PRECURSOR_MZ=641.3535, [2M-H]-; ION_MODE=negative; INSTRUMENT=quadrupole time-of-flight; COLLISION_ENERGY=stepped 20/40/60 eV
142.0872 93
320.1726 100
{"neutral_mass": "321.1801", "formula": "C15H23N5O3", "smiles": "CN(C)c1nccc(CNC(=O)N2CCCC(CC(=O)O)C2)n1"}
